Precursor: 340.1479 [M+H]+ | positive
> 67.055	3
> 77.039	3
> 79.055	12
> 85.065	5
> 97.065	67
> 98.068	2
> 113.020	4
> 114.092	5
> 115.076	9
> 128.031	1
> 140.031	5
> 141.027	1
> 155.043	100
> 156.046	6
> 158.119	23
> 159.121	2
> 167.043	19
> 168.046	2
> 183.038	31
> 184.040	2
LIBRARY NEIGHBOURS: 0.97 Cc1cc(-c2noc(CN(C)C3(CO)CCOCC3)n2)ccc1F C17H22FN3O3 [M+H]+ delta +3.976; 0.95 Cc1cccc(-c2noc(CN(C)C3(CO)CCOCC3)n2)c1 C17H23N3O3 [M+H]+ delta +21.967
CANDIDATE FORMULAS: C16H19F2N3O3 (+3.5 ppm), C16H19F6N (-4.6 ppm), C13H23F2N3O3S (-6.5 ppm), C13H21ClF3N5 (-9.2 ppm); 48 CHNOPSFCl formulas within 10 ppm
FORMULA: C16H19F2N3O3
FRAGMENTS: 183.038 C8H5F2N2O+; 167.043 C8H5F2N2+; 158.119 C8H16NO2+; 155.043 C7H5F2N2+; 115.076 C6H11O2+; 114.092 C6H12NO+; 97.065 C6H9O+; 85.065 C5H9O+
RDBE: 8
SMILES: C1COCCC1(CO)N(C)Cc1nc(-c2ccc(F)c(F)c2)no1
NAME: [4-({[3-(3,4-difluorophenyl)-1,2,4-oxadiazol-5-yl]methyl}(methyl)amino)oxan-4-yl]methanol
INSTRUMENT: Bruker timsTOF Pro 2
COLLISION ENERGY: 40 eV
